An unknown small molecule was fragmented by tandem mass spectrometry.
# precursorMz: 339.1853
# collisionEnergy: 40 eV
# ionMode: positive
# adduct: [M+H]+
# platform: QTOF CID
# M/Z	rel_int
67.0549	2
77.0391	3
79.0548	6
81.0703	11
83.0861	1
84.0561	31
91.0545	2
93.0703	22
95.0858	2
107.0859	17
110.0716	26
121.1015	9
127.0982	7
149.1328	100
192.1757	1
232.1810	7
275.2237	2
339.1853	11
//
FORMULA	C16H26N4O2S
SMILES	CC(NS(=O)(=O)CC12CC3CC(CC(C3)C1)C2)c1nncn1C
